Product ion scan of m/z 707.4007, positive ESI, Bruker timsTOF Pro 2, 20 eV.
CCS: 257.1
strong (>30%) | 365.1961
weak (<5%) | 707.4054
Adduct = [2M+Na]+
Formula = C19H26N4O2
